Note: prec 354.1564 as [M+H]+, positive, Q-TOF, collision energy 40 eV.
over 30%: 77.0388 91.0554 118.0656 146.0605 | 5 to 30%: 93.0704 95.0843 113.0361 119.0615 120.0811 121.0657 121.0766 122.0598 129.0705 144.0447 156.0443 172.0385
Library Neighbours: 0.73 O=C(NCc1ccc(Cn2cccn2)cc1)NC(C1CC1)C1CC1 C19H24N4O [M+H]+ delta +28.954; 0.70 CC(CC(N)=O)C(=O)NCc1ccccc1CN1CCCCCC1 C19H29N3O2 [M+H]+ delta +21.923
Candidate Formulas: C18H19N5O3 (+0.9 ppm), C15H28FNO3S2 (-1.0 ppm), C14H23F3N3O2P (+3.2 ppm), C15H20F5N3O (-10.0 ppm); 54 CHNOPSFCl formulas within 10 ppm
Formula: C18H19N5O3
Smiles: C#CCCC1(CCC(=O)Nc2ccc(C3CC(=O)NC(=O)N3)cc2)N=N1
Name: 3-[3-(but-3-yn-1-yl)-3H-diazirin-3-yl]-N-[4-(2,6-dioxo-1,3-diazinan-4-yl)phenyl]propanamide
